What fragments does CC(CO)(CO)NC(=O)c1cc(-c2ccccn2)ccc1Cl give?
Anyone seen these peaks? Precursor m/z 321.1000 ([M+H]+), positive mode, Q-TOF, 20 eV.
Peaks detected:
tall (>30%): 216.0216 [C12H7ClNO+]. medium (5-30%): 88.0766 [C4H10NO+]	233.0480 [C12H10ClN2O+]	234.0322	303.0899 [C16H16ClN2O2+]	321.1005 [C16H18ClN2O3+]. short (<5%): 188.0265 [C11H7ClN+]	215.0379 [C12H8ClN2+].
